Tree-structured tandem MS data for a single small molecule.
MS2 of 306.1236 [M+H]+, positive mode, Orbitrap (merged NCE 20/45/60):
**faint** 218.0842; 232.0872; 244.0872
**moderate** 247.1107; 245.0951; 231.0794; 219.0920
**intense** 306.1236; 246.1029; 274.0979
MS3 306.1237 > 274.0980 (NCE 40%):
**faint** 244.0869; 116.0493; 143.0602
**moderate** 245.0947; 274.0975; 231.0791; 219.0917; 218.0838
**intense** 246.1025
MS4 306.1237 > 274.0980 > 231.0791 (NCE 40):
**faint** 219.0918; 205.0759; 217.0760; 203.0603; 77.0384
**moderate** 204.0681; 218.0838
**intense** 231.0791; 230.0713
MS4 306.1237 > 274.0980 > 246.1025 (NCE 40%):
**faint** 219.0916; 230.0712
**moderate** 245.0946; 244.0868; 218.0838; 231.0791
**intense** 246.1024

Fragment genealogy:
C18H16N3O2+ -(CH4O)-> C17H12N3O+ -(C2H3O)-> C15H9N3+
C18H16N3O2+ -(CH4O)-> C17H12N3O+ -(CO)-> C16H12N3+
Question: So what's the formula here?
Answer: C18H15N3O2
Question: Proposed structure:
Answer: COC(=O)c1c(-c2ccccc2)nc2n(C)c3ccccc3n12
Question: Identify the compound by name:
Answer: methyl 9-methyl-2-phenyl-9H-imidazo[1,2-a]benzimidazole-3-carboxylate
